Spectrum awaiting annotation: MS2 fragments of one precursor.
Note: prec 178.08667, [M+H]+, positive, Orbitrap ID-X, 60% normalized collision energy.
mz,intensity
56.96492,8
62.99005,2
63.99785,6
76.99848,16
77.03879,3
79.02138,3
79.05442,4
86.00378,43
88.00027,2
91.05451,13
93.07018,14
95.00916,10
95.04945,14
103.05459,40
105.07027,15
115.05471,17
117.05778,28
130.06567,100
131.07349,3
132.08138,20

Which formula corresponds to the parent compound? C10H11NO2. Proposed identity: 1,2,3,4-tetrahydroisoquinoline-4-carboxylic acid. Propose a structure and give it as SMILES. O=C(O)C1CNCc2ccccc21.
